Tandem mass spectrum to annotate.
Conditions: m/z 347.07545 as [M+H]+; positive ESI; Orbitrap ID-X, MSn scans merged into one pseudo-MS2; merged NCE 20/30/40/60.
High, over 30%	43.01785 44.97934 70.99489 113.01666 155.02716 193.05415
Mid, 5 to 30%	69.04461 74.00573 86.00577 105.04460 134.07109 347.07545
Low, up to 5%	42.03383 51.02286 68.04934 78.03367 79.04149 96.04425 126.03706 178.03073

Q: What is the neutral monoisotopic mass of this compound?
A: 346.0671
Q: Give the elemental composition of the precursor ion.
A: C14H15N6OS2+
Q: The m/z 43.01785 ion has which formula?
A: C2H3O+
Q: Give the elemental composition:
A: C14H14N6OS2
Q: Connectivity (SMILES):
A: CC(=O)Nc1nc(CSc2nnc(-c3ccncc3)n2C)cs1
